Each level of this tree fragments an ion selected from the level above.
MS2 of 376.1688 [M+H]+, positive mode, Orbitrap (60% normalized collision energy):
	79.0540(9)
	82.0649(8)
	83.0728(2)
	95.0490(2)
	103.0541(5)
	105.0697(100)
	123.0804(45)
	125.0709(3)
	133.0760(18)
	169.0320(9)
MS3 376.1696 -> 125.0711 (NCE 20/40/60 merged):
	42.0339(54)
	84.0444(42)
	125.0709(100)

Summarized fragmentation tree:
C19H26N3O3S+ -(C13H17NO2S)-> C6H9N2O+
1. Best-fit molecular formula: C19H25N3O3S
2. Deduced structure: Cc1ccc(C)c(S(=O)(=O)N2CCCC(Oc3cc(C)nc(C)n3)C2)c1
